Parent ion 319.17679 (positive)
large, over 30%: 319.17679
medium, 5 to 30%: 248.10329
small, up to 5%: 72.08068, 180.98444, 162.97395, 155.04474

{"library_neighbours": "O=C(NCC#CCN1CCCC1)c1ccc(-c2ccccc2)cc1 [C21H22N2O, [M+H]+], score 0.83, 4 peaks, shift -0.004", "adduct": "[M+H]+", "neutral_mass": "318.1692", "candidate_formulas": "C16H22N4O3 (+1.0 ppm), C14H24F2N4S (+1.7 ppm), C11H25F3N4OS (-1.9 ppm), C16H30O2S2 (+2.5 ppm); 13 CHNOPSFCl formulas within 5 ppm", "formula": "C16H22N4O3", "fragments": "248.10329 C12H14N3O3+; 72.08068 C4H10N+", "neutral_losses": "C4H9N (pyrrolidine) to 248.10329", "smiles": "COc1cc(C(=O)N2CCCC(C(=O)N3CCCC3)C2)ncn1", "instrument": "Orbitrap ID-X", "collision_energy": "NCE 20"}
